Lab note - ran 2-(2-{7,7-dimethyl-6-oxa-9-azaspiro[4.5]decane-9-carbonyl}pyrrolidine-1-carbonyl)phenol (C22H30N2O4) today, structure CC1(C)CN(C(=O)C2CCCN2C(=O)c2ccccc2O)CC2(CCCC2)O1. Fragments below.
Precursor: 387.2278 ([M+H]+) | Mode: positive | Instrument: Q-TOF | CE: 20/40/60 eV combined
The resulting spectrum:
387.2289 19 C22H31N2O4+
369.2174 6 C22H29N2O3+
267.2075 25 C15H27N2O2+
218.0820 100 C12H12NO3+
190.0872 68 C11H12NO2+
170.1546 3 C10H20NO+
152.1442 6 C10H18N+
121.0294 44 C7H5O2+
93.0340 2 C6H5O+
70.0660 24 C4H8N+
Ion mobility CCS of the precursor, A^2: 193.7
